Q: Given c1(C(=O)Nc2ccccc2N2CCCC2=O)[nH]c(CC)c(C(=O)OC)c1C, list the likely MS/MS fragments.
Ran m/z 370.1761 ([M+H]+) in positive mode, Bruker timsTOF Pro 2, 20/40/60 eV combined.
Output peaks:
+++ [>30%] | 194.082 [C10H12NO3+]
++ [5-30%] | 162.056 [C9H8NO2+]; 134.061 [C8H8NO+]; 203.082 [C11H11N2O2+]; 177.103 [C10H13N2O+]; 159.092 [C10H11N2+]; 338.150 [C19H20N3O3+]; 106.066 [C7H8N+]
+ [<5%] | 79.055 [C6H7+]; 168.103 [C9H14NO2+]; 147.056 [C8H7N2O+]; 79.018; 77.039 [C6H5+]; 175.087 [C10H11N2O+]
CCS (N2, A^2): 191.2
